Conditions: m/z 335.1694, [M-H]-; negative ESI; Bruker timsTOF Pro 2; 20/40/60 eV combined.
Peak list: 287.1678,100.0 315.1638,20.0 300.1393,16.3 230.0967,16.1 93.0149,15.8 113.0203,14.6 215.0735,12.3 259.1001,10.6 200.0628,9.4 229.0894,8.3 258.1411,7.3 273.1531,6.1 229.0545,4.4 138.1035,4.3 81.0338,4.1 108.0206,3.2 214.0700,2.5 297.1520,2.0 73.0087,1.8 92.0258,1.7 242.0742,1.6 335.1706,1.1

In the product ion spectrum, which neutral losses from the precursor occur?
FH (hydrogen fluoride) to 315.1638
So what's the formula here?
C17H22F2N4O
SMILES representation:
CC(c1cc(F)ccc1F)N(C)C(=O)Nc1cnn(C(C)(C)C)c1
